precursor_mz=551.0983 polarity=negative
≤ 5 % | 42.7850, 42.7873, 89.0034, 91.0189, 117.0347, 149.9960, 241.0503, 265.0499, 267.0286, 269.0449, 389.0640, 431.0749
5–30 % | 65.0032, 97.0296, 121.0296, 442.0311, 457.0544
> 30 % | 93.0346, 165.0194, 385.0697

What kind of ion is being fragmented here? [M-H]-
Formula: C31H20O10
Formula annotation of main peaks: 457.0544 C25H13O9-; 442.0311 C24H10O9-; 93.0346 C6H5O-
Class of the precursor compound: Biflavonoids and polyflavonoids
Give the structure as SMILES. COc1cc(O)c2c(=O)c(-c3c(O)cc(O)c4c(=O)cc(-c5ccc(O)cc5)oc34)c(-c3ccc(O)cc3)oc2c1
What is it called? 3-[5,7-dihydroxy-2-(4-hydroxyphenyl)-4-oxochromen-8-yl]-5-hydroxy-2-(4-hydroxyphenyl)-7-methoxychromen-4-one
Instrument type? Orbitrap ID-X
Which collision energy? NCE 45%
